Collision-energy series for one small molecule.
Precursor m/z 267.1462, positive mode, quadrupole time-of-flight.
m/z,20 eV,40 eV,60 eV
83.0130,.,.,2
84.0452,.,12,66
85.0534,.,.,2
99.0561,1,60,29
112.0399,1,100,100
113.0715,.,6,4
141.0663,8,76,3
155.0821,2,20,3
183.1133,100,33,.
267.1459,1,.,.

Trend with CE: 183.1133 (C9H15N2O2+) dominant early, 112.0399 (C5H6NO2+) dominant late.
Adduct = [M+H]+
Fragments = 183.1133 C9H15N2O2+, 155.0821 C7H11N2O2+, 141.0663 C6H9N2O2+, 112.0399 C5H6NO2+, 99.0561 C4H7N2O+, 84.0452 C4H6NO+
Formula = C12H18N4O3
Smiles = CCCN(Cc1nnc(C)o1)C1CC(=O)N(C)C1=O
